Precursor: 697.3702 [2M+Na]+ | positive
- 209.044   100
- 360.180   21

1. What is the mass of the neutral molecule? 337.1903
2. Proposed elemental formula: C19H23N5O
3. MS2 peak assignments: 360.180 C19H23N5NaO+, 209.044 C9H6N4NaO+
4. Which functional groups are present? urea, pyridine, pyrazole
5. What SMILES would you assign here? O=C(Nc1cccnc1-n1cccn1)NC12CC3CC(CC(C3)C1)C2
6. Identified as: 1-(adamantan-1-yl)-3-[2-(1H-pyrazol-1-yl)pyridin-3-yl]urea
7. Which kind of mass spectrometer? Bruker timsTOF Pro 2
8. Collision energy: 60 eV
9. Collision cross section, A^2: 259.8
